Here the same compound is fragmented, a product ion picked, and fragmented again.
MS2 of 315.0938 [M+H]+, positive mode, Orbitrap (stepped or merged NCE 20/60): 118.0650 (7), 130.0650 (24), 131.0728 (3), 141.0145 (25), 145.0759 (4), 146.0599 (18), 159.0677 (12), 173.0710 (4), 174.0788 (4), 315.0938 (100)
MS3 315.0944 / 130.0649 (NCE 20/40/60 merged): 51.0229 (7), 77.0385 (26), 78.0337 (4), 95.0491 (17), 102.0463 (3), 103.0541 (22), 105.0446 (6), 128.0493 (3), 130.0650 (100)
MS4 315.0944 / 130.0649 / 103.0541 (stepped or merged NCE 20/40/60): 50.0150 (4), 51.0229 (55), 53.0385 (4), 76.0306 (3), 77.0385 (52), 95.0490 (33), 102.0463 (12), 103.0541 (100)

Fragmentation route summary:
C17H13F2N2O2+, minus C8H5F2NO2 gives C9H8N+, minus CHN gives C8H7+
{"formula": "C17H12F2N2O2", "smiles": "O=C(NCc1ccnc(-c2ccco2)c1)c1c(F)cccc1F"}
